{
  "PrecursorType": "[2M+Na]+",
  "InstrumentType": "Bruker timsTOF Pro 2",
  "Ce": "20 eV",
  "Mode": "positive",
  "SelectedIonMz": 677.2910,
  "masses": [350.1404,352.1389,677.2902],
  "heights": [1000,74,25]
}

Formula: C16H25NO4S
Fragments: 350.1404 C16H25NNaO4S+
Rdbe: 5
